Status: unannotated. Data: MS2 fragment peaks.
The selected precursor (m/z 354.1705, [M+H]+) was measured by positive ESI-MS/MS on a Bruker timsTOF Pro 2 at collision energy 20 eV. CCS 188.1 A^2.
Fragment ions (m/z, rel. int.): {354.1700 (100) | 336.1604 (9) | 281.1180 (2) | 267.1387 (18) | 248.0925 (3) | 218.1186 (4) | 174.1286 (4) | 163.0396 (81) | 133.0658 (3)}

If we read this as [M+H]+, the neutral should be 354.1705 - 1.0073 = 353.1632 Da.
10 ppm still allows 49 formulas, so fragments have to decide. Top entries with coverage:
C14H23N7O2S -0.5 ppm, 100%
C21H23NO4 +1.5 ppm, 100%
C16H24ClN5O2 +3.9 ppm, 100%
C15H24N5O3P +4.4 ppm, 100%
Tied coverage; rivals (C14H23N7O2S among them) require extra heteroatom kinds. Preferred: C21H23NO4, +1.5 ppm, RDBE 11.
The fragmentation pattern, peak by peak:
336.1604 C21H22NO3+, loss of water (H2O)
218.1186 C13H16NO2+, loss of C8H8O2
174.1286 C12H16N+, loss of C9H8O4
163.0396 C9H7O3+, loss of C12H17NO
133.0658 C9H9O+, loss of C12H15NO3
Candidate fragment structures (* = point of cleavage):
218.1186 *C(=O)N1CCOC(c2ccc(CC)cc2)C1
163.0396 *C(=O)c1cccc2c1OCCO2
133.0658 *OC(*)c1ccc(CC)cc1
ID: CCc1ccc(C2CN(C(=O)c3cccc4c3OCCO4)CCO2)cc1  FORMULA: C21H23NO4
